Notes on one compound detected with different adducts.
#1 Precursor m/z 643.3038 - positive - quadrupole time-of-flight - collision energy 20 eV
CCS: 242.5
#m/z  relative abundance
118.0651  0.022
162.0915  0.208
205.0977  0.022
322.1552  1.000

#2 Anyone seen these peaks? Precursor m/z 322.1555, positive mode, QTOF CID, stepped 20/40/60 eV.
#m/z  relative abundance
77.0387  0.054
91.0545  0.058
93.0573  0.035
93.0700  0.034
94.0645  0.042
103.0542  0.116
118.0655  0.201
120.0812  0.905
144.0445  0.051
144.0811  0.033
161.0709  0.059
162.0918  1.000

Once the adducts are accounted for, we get 321.1483 from 643.3038 as [2M+H]+; 321.1482 from 322.1555 as [M+H]+.
1. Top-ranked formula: C19H19N3O2
2. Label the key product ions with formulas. from the [2M+H]+ precursor, 322.1552 C19H20N3O2+, 162.0915 C10H12NO+
3. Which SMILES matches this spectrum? CC(=O)Nc1cccc(C(C)NC(=O)c2cc3ccccc3[nH]2)c1
